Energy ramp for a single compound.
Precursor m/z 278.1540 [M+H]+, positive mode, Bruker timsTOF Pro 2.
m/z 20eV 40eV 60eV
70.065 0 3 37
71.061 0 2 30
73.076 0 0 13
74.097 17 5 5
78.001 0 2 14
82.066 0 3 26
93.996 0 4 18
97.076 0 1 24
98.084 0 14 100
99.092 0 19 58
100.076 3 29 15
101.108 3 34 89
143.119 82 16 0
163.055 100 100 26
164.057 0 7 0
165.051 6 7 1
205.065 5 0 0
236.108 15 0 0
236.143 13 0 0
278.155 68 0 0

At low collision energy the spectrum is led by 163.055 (C5H11N2O2S+); at high energy, 98.084 (C5H10N2+) takes over.
Fragments: 236.143 C9H22N3O2S+; 236.108 C8H18N3O3S+; 163.055 C5H11N2O2S+; 143.119 C7H15N2O+; 101.108 C5H13N2+; 100.076 C5H10NO+; 99.092 C5H11N2+; 98.084 C5H10N2+
Formula: C11H23N3O3S
Smiles: CC(=O)N1CCCN(S(=O)(=O)N(C)C(C)C)CC1
